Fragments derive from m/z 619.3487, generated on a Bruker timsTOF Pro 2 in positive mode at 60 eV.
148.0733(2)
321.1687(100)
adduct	[2M+Na]+
formula	C17H22N4O
precursor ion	C34H44N8NaO2+
fragments	321.1687 C17H22N4NaO+
smiles	CCC(=O)N1CCCC1C1CCCN1c1ncccc1C#N
